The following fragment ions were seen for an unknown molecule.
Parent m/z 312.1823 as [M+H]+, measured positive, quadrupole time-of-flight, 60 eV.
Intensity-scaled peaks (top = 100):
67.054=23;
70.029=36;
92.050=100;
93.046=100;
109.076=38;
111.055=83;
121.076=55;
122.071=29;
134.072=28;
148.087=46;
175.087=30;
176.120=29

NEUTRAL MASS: 311.1746
PRECURSOR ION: C17H22N5O+
FRAGMENTS: 176.120 C10H14N3+; 175.087 C10H11N2O+; 148.087 C8H10N3+; 121.076 C7H9N2+; 109.076 C6H9N2+; 93.046 C5H5N2+; 92.050 C6H6N+; 70.029 C3H4NO+
FORMULA: C17H21N5O
RDBE: 10
GROUPS: amide; aniline nitrogen; pyridine; piperidine; pyrimidine
SMILES: Cc1nccc(N2CCCC(C(=O)Nc3ccc(C)cn3)C2)n1
NAME: N-(5-methylpyridin-2-yl)-1-(2-methylpyrimidin-4-yl)piperidine-3-carboxamide
